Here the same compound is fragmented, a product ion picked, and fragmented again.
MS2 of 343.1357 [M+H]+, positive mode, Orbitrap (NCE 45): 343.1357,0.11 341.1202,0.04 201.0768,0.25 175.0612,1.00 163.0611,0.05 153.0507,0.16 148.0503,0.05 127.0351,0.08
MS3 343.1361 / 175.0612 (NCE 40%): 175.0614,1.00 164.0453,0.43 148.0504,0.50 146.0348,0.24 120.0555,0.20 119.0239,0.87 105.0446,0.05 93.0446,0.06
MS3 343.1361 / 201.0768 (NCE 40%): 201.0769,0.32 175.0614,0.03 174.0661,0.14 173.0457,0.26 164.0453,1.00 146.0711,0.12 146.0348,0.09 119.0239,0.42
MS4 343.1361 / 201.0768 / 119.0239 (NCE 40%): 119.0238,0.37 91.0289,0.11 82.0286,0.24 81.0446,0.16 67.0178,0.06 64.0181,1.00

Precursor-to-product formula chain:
C18H17F2N4O+, minus C10H10F2 gives C8H7N4O+
C18H17F2N4O+, minus C8H8F2 gives C10H9N4O+
FORMULA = C18H16F2N4O
SMILES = O=c1[nH]cnc2c(N3CCC(c4ccc(F)c(F)c4)CC3)nccc12
